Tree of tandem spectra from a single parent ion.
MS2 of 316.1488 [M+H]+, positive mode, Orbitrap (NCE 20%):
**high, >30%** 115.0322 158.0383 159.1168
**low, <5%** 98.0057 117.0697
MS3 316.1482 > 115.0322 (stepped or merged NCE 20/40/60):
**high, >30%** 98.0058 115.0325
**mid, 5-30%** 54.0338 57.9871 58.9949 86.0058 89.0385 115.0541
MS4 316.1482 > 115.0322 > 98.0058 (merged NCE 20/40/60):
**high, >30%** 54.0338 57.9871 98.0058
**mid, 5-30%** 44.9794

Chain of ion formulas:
C17H22N3OS+ -(C13H15NO)-> C4H7N2S+ -(H3N)-> C4H4NS+
Formula: C17H21N3OS
Smiles: CC1(C)CCC(NC(=O)NCc2nccs2)c2ccccc21
